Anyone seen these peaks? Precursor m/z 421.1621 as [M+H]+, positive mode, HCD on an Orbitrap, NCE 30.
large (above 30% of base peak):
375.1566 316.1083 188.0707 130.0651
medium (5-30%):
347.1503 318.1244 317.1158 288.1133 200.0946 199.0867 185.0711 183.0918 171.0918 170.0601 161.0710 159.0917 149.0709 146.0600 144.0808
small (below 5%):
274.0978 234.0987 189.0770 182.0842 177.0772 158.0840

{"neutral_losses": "CH2O2 (formic acid (or H2O + CO)) to 375.1566", "formula": "C21H20N6O4", "smiles": "O=C(O)C(Cc1c[nH]c2ccccc12)NC(=O)COc1ccc(-c2nnn(C)n2)cc1"}
